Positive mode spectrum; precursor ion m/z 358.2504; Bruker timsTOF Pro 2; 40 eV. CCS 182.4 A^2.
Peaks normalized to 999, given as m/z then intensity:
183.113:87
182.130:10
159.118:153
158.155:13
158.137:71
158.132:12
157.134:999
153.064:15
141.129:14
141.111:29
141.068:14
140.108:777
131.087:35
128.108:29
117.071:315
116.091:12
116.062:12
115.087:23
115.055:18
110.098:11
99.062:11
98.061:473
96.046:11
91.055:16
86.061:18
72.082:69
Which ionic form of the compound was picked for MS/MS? [M+H]+
Neutral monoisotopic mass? 357.2416
Identify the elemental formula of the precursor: C21H32N3O2+
Formula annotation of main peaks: 159.118 C12H15+, 157.134 C8H17N2O+, 140.108 C8H14NO+, 117.071 C9H9+, 98.061 C5H8NO+
What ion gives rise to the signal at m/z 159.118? C12H15+
From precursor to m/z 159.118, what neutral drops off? C9H17N3O2
Candidate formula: C21H31N3O2
Double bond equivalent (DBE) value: 8
Notes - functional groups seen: lactam; urea; benzene ring
2D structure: CCCN1CC(CNC(=O)NCC2CCc3ccccc3CC2)CC1=O
Putative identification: 3-[(5-oxo-1-propylpyrrolidin-3-yl)methyl]-1-({6,7,8,9-tetrahydro-5H-benzo[7]annulen-7-yl}methyl)urea
